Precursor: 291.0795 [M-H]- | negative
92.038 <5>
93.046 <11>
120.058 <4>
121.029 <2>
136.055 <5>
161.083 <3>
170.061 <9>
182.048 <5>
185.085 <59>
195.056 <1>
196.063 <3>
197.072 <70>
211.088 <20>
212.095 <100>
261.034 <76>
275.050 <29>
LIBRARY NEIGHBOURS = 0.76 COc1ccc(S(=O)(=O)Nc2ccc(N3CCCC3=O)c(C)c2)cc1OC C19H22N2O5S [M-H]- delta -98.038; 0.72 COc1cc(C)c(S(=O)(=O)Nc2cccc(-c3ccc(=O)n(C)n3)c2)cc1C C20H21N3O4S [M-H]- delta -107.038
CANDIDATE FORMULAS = C8H17N6O2PS (-1.2 ppm), C14H16N2O3S (-4.7 ppm), C11H17ClF4O2 (+5.0 ppm), C15H14F2N2S (+7.5 ppm); 46 CHNOPSFCl formulas within 10 ppm
FORMULA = C14H16N2O3S
FRAGMENTS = 275.050 C13H11N2O3S-, 261.034 C12H9N2O3S-, 120.058 C8H8O-, 93.046 C5H5N2-, 92.038 C5H4N2-
GROUPS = methoxy; sulfonamide; benzene ring; pyridine
SMILES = CCc1cc(S(=O)(=O)Nc2ccncc2)ccc1OC
INSTRUMENT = Bruker timsTOF Pro 2
COLLISION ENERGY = 40 eV
CCS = 169.3
